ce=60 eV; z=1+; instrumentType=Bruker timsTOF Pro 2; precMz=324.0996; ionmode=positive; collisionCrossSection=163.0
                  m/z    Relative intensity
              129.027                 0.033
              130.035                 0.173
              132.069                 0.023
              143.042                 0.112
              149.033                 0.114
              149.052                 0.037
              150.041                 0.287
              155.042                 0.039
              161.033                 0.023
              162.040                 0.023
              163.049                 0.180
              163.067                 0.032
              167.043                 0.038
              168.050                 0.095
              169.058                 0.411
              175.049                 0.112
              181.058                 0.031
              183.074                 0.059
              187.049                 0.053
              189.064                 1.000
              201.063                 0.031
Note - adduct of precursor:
[M+H]+
Which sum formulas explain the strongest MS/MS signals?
201.063 C9H8F3N2+; 189.064 C8H8F3N2+; 187.049 C8H6F3N2+; 175.049 C7H6F3N2+; 163.067 C9H8FN2+; 163.049 C6H6F3N2+; 149.033 C5H4F3N2+
Neutral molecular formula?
C12H16F3N3O2S
Double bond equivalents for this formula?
5
Please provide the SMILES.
O=S(=O)(NCC1CCc2nc(C(F)(F)F)cn2C1)C1CC1
